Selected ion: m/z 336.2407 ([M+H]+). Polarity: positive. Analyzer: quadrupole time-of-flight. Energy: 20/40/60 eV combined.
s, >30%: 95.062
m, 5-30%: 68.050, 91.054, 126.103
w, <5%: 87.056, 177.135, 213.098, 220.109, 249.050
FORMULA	C17H29N5O2
SMILES	CN(Cc1cnn(C)c1)C(=O)NCCNC(=O)CC1CCCCC1
